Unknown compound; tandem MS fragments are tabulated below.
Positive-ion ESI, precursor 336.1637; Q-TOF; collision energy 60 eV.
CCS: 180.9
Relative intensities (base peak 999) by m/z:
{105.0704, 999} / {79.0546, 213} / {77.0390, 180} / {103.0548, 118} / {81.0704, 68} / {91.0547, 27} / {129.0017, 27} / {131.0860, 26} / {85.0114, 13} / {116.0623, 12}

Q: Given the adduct [M+H]+, what is the neutral mass? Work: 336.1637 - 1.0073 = 335.1564 Da.
Elemental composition C18H25NO3S (+2.7 ppm, RDBE 7), picked from 34 formulas within 10 ppm.
My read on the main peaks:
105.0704 C8H9+, loss of C10H17NO3S
103.0548 C8H7+, loss of C10H19NO3S
81.0704 C6H9+, loss of C12H17NO3S
79.0546 C6H7+, loss of C12H19NO3S
77.0390 C6H5+, loss of C12H21NO3S; phenyl
Here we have N-{[1-(3-methylphenyl)cyclopentyl]methyl}-1,1-dioxo-1lambda6-thiolane-3-carboxamide, C18H25NO3S, whose SMILES is Cc1cccc(C2(CNC(=O)C3CCS(=O)(=O)C3)CCCC2)c1.
